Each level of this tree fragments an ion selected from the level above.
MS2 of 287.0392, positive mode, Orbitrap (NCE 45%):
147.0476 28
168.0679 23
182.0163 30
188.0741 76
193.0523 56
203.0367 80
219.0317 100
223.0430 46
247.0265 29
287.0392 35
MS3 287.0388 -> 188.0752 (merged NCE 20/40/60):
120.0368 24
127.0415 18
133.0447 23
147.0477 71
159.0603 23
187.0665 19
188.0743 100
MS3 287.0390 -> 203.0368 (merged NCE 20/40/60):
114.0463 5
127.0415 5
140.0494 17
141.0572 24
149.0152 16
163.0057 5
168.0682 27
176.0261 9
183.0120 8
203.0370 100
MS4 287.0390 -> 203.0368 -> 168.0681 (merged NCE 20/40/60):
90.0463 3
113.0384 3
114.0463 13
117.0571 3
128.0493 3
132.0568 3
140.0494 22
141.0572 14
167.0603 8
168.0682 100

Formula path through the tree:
C12H10ClF2N2O2+ -(CH2F2O2)-> C11H8ClN2+ -(Cl)-> C11H8N2+
Adduct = [M+H]+
Formula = C12H9ClF2N2O2
Smiles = Cc1nn(-c2cccc(Cl)c2)c(C(F)F)c1C(=O)O
